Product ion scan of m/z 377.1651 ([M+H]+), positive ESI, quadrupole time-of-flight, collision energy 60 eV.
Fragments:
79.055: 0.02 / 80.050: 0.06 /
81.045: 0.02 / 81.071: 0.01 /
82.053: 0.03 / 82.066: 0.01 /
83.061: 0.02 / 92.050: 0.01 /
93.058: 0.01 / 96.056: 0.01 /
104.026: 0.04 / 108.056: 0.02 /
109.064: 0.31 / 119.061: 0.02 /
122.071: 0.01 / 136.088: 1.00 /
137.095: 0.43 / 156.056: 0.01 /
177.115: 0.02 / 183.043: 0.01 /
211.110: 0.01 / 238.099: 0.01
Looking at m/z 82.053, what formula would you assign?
C4H6N2+
Molecular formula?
C18H24N4O3S
What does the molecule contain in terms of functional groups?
amide; aniline nitrogen; sulfonamide; benzene ring; pyrazole
Structure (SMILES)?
c1(S(=O)(=O)Nc2cc3n(n2)CCCC3)ccc(C(=O)N(CC)CC)cc1
